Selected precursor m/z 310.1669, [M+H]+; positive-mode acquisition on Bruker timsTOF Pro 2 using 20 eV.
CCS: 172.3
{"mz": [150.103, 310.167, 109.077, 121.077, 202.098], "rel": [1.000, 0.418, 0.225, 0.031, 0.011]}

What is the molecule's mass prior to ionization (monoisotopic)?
309.1590
Which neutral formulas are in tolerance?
C17H19N5O (+2.1 ppm), C9H20F5N5O (+2.7 ppm), C14H23N5OS (-8.8 ppm); 22 CHNOPSFCl formulas within 10 ppm
Predicted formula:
C17H19N5O
Annotated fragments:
150.103 C8H12N3+; 121.077 C7H9N2+; 109.077 C6H9N2+
Inferred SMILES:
Cc1ccc(-c2nnc(CN3CCc4c(ncn4C)C3)o2)cc1
Proper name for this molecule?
2-({1-methyl-1H,4H,5H,6H,7H-imidazo[4,5-c]pyridin-5-yl}methyl)-5-(4-methylphenyl)-1,3,4-oxadiazole
